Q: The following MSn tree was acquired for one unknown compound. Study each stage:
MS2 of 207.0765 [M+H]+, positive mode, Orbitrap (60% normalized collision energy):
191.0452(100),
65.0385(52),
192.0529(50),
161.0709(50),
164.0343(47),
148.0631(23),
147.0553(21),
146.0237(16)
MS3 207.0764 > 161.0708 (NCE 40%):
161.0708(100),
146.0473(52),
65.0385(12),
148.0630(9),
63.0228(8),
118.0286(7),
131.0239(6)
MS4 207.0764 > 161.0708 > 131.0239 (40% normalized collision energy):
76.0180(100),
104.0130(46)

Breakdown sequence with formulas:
C10H11N2O3+ -(CH2O2)-> C9H9N2O+ -(C2H6)-> C7H3N2O+
- Determine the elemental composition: C10H10N2O3
- Report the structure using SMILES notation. CN(C)c1nc2cc(C(=O)O)ccc2o1
